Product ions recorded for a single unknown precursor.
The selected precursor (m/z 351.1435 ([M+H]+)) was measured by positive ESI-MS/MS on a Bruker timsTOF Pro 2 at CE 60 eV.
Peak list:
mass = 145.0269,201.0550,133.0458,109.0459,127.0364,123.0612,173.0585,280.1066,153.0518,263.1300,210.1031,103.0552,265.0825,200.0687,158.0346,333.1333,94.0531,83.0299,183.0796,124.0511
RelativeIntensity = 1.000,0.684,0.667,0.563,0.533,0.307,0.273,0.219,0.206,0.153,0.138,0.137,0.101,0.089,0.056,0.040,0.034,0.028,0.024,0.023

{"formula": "C17H17F3N4O", "smiles": "Cc1cc(NC(=O)c2ccc(C(C)C(F)(F)F)cc2)nn1CCC#N"}
